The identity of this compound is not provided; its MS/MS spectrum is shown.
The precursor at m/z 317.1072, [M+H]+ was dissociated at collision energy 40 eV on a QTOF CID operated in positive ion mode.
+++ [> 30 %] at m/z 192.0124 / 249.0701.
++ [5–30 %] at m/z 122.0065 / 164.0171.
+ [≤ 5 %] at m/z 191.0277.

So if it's [M+H]+, the molecule itself is 317.1072 - 1.0073 = 316.0999 Da.
Elemental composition C15H16N4O2S (+1.7 ppm, RDBE 10), picked from 61 formulas within 10 ppm.
Breaking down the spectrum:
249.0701 C12H13N2O2S+, loss of C3H4N2
192.0124 C9H6NO2S+, loss of C6H11N3
164.0171 C8H6NOS+, loss of C7H11N3O
122.0065 C6H4NS+, loss of C9H13N3O2
Taken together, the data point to CC(Cn1ccnc1)NC(=O)c1ccc2c(c1)NC(=O)CS2 (C15H16N4O2S).
